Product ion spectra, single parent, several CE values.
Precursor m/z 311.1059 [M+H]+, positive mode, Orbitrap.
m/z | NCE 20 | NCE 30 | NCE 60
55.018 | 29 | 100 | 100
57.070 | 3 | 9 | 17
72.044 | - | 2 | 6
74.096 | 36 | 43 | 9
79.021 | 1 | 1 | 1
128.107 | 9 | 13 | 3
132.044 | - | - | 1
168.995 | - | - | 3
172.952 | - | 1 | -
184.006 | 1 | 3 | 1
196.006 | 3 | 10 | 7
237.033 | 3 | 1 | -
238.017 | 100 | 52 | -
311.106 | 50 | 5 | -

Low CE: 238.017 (C10H8NO4S+) most intense. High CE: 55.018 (C3H3O+) most intense.
1. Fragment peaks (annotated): 238.017 C10H8NO4S+, 128.107 C7H14NO+, 74.096 C4H12N+, 57.070 C4H9+, 55.018 C3H3O+
2. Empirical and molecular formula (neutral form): C14H18N2O4S
3. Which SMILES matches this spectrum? CC(C)CNC(=O)CCN1C(=O)c2ccccc2S1(=O)=O
